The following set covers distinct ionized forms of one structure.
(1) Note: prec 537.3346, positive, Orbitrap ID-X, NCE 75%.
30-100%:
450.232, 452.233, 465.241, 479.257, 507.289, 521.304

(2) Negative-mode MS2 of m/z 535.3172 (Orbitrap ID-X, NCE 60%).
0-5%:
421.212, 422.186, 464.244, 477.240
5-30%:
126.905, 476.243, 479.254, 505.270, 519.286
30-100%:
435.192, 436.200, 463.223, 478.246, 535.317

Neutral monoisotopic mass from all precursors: 536.3273 from 537.3346 as [M+H]+, 536.3245 from 535.3172 as [M-H]-.
FORMULA	C33H40N6O
FRAGMENTS	from the [M-H]- precursor, 519.286 C32H35N6O-, 505.270 C31H33N6O-, 479.254 C29H31N6O-, 478.246 C29H30N6O-, 463.223 C28H27N6O-
CLASS	Organoheterocyclic compounds > Benzimidazoles > Phenylbenzimidazoles
SMILES	CN1CCN(c2ccc3nc(-c4ccc5nc(-c6cc(C(C)(C)C)c(O)c(C(C)(C)C)c6)[nH]c5c4)[nH]c3c2)CC1
